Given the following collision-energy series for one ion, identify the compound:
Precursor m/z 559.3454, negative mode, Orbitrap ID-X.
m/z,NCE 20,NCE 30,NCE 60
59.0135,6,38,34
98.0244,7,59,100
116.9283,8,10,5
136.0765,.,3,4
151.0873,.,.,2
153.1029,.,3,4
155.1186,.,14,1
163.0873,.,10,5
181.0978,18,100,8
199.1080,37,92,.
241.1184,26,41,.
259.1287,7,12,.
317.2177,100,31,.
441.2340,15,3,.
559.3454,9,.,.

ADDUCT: [M-H]-
FRAGMENTS: 441.2340 C20H33N4O7-, 259.1287 C11H19N2O5-, 241.1184 C11H17N2O4-, 199.1080 C9H15N2O3-, 181.0978 C9H13N2O2-, 155.1186 C8H15N2O-, 98.0244 C4H4NO2-, 59.0135 C2H3O2-
FORMULA: C25H48N6O8
SMILES: CC(=O)N(O)CCCCCNC(=O)CCC(=O)N(O)CCCCCNC(=O)CCC(=O)N(O)CCCCCN
NAME: deferoxamine
